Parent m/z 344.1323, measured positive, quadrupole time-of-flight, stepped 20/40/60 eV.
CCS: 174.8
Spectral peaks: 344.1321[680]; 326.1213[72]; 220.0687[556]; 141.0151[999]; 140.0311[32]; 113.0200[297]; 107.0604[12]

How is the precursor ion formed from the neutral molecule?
[M+H]+
MolecularFormula:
C17H15F2N5O
Predicted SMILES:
Cc1cc(C)nc(-n2nc(C)cc2NC(=O)c2ccc(F)cc2F)n1
